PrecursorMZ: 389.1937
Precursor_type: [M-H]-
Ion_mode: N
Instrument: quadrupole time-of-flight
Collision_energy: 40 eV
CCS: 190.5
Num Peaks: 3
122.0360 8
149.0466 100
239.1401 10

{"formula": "C18H26N6O4", "fragments": "239.1401 C12H19N2O3-; 149.0466 C6H5N4O-", "smiles": "CC(NC(=O)CCC(=O)Nc1ccc2[nH]c(=O)[nH]c2n1)C(C)N1CCOCC1"}
